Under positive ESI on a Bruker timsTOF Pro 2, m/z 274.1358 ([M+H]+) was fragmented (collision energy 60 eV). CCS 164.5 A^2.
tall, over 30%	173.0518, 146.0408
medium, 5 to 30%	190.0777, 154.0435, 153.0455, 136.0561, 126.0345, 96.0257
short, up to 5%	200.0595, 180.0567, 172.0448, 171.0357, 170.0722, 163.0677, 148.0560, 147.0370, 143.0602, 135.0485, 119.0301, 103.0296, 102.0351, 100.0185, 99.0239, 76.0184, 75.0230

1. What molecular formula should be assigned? C15H16FN3O
2. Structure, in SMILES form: CC(C)(C)C(=O)Nc1ccc(-c2ncccc2F)cn1
